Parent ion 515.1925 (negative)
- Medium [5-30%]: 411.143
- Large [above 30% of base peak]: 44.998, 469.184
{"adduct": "[M+HCOO]-", "neutral_mass": "470.1941", "formula": "C26H30O8", "fragments": "411.143 C23H23O7-, 44.998 CHO2-", "class": "Lipids and lipid-like molecules > Prenol lipids > Triterpenoids", "smiles": "C1C(=O)C2(C)C(CCC3(C)C(c4ccoc4)OC(=O)C4OC432)C23COC(=O)CC2OC(C)(C)C13", "name": "Limonin", "instrument": "Orbitrap ID-X", "collision_energy": "20% (normalized)"}
